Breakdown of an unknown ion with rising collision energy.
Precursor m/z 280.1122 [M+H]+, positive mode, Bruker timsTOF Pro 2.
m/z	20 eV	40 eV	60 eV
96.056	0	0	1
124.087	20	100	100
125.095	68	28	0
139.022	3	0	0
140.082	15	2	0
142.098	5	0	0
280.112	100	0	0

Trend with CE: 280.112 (C13H18N3O2S+) dominant early, 124.087 (C6H10N3+) dominant late.
1. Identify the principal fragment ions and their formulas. 124.087 C6H10N3+
2. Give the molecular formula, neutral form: C13H17N3O2S
3. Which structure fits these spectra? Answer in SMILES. CCc1nnc(CS(=O)(=O)c2ccc(C)cc2)n1C
